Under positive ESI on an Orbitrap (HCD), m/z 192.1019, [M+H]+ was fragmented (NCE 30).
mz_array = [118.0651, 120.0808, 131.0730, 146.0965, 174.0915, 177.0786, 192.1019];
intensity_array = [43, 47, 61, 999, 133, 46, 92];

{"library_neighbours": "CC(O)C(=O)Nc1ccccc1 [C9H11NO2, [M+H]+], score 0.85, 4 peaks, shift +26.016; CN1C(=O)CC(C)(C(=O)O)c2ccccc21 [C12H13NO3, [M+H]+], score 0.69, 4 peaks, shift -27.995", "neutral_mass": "191.0946", "candidate_formulas": "C11H13NO2 (0.0 ppm), C6H14ClN5 (+4.5 ppm)", "formula": "C11H13NO2", "name": "1-methyl-1,2,3,4-tetrahydroquinoline-3-carboxylic acid", "smiles": "CN1CC(C(=O)O)Cc2ccccc21"}
